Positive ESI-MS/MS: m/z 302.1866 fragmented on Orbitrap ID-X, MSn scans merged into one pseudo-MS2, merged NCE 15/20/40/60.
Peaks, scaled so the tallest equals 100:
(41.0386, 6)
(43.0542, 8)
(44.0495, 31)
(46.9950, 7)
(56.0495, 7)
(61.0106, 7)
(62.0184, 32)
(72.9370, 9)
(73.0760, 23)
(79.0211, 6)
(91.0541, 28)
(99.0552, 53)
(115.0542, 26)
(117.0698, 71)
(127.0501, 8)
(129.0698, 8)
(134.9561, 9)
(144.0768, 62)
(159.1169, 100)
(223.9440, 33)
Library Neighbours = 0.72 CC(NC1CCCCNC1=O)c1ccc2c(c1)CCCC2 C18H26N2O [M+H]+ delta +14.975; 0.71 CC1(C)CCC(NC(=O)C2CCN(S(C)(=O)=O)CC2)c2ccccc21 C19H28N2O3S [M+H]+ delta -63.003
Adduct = [M+H]+
Candidate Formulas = C9H25ClFN7O (0.0 ppm), C17H23N3O2 (+1.0 ppm), C14H24FN3O3 (-2.8 ppm), C14H27ClF3N (+3.0 ppm); 9 CHNOPSFCl formulas within 5 ppm
Formula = C17H23N3O2
Diagnostic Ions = 91.0541 = benzyl/tropylium
Smiles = CC1(C)CCC(NC(=O)N2CCNC(=O)C2)c2ccccc21
